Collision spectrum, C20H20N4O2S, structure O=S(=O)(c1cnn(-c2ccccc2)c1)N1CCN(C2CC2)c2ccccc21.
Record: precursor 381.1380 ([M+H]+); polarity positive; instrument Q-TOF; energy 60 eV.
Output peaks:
Mass	Int.	assignment
91.056	14
130.064	29	C9H8N+
131.062	3
132.070	100
144.076	8
145.079	11
159.056	11
159.090	19	C10H11N2+
173.106	43	C11H13N2+
173.115	7
205.095	4
339.093	27
Collision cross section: 205.9
